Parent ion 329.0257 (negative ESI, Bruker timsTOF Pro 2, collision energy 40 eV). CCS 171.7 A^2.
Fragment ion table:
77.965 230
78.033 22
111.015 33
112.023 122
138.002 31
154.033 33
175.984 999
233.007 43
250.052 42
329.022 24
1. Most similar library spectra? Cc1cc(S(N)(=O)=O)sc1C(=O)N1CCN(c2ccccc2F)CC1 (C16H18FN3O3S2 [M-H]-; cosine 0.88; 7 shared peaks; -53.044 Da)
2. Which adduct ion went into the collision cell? [M-H]-
3. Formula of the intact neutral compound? C10H13F3N2O3S2
4. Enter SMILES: Cc1cc(S(N)(=O)=O)sc1C(=O)N(C)CCC(F)(F)F
